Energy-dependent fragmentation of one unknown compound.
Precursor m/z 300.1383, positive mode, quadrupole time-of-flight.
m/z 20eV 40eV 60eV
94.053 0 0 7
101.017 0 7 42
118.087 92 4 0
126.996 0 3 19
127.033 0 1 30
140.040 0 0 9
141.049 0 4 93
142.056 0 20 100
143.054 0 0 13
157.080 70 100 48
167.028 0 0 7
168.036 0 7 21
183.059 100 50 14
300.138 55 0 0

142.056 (C6H10N2S+) becomes the base peak at high energy, while 183.059 (C8H11N2OS+) holds that role at low energy.
Ion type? [M+H]+
Fragment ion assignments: 183.059 C8H11N2OS+, 168.036 C7H8N2OS+, 157.080 C7H13N2S+, 142.056 C6H10N2S+, 141.049 C6H9N2S+, 126.996 C4H3N2OS+, 118.087 C5H12NO2+, 101.017 C3H5N2S+
Which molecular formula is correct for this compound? C13H21N3O3S
Structure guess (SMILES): COC1COCC1NC(=O)Nc1ncc(C(C)(C)C)s1
